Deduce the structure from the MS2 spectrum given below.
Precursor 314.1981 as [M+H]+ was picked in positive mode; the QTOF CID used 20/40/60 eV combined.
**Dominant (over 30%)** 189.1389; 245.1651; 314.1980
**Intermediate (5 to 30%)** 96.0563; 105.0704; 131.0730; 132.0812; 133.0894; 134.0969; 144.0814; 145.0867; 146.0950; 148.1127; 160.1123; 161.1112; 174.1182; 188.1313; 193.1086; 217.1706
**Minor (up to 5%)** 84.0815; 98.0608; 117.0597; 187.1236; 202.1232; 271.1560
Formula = C17H23N5O
Smiles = Cc1ccc(C)c(N2CCN(C(=O)C(C)n3cncn3)CC2)c1
